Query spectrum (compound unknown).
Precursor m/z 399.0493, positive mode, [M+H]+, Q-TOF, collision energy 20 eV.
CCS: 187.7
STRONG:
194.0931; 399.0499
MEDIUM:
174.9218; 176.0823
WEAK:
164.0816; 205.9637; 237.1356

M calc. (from [M+H]+): 399.0493 - 1.0073 = 398.0420 Da
Allowing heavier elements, C15H19BrN4O2S fits at +2.0 ppm (RDBE 8).
Major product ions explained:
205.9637 C6H9BrNS+, loss of C9H11N3O2
194.0931 C9H12N3O2+, loss of C6H8BrNS
176.0823 C9H10N3O+, loss of C6H10BrNOS
174.9218 C5H4BrS+, loss of C10H16N4O2
Fragment-to-structure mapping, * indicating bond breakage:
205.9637 *N(C)Cc1ccc(Br)s1
194.0931 *C(=O)Nc1cc(C2CCCO2)nn1C
174.9218 *Cc1ccc(Br)s1
Best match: CN(Cc1ccc(Br)s1)C(=O)Nc1cc(C2CCCO2)nn1C [C15H19BrN4O2S]
